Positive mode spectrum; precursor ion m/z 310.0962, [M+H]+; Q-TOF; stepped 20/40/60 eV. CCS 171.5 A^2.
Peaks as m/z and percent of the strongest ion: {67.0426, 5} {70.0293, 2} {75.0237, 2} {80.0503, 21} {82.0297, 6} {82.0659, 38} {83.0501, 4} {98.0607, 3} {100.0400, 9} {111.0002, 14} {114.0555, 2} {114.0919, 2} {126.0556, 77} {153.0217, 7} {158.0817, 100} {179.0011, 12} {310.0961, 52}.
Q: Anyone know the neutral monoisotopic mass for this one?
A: 309.0880
Q: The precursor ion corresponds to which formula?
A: C14H17ClN3O3+
Q: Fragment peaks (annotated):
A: 179.0011 C8H4ClN2O+; 153.0217 C7H6ClN2+; 111.0002 C6H4Cl+; 82.0659 C5H8N+; 80.0503 C5H6N+
Q: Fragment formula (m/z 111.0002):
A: C6H4Cl+
Q: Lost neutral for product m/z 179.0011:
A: C6H13NO2
Q: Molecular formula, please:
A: C14H16ClN3O3
Q: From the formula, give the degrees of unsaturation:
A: 8
Q: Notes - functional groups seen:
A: alcohol, methoxy, aniline nitrogen, benzene ring, pyrrolidine, aryl chloride
Q: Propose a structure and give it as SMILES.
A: COC1CC(CO)N(c2nc(-c3cccc(Cl)c3)no2)C1
Q: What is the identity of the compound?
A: [(2S,4S)-1-[3-(3-chlorophenyl)-1,2,4-oxadiazol-5-yl]-4-methoxypyrrolidin-2-yl]methanol
